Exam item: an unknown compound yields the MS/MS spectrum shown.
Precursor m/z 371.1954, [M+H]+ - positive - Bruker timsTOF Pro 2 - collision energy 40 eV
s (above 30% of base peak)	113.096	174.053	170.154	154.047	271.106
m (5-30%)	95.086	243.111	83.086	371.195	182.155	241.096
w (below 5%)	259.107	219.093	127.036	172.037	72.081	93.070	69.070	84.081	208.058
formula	C19H25F3N2O2
smiles	CN(CCC1CCOCC1)C1CCN(c2ccccc2C(F)(F)F)C1=O
